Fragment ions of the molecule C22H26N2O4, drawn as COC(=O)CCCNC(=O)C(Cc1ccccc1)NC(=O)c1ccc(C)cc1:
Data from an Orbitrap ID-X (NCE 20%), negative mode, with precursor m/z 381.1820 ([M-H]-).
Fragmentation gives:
x=84.0446 y=19
x=134.0599 y=9
x=214.0855 y=24
x=264.1007 y=100
